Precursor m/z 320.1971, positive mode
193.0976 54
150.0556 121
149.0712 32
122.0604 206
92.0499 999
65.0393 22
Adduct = [M+H]+
Neutral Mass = 319.1896
Candidate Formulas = C17H25N3O3 (+0.7 ppm), C14H26FN3O4 (-2.9 ppm), C12H25F4N3O2 (+4.8 ppm), C17H25F4N (-7.8 ppm); 16 CHNOPSFCl formulas within 10 ppm
Formula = C17H25N3O3
Fragments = 193.0976 C10H13N2O2+; 150.0556 C8H8NO2+; 149.0712 C8H9N2O+; 122.0604 C7H8NO+; 92.0499 C6H6N+
Smiles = N1(C(=O)c2ncc(C)cc2OC)CCN(CC(C)C)C(=O)C1C
Instrument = Bruker timsTOF Pro 2
Collision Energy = 40 eV
Ccs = 179.2
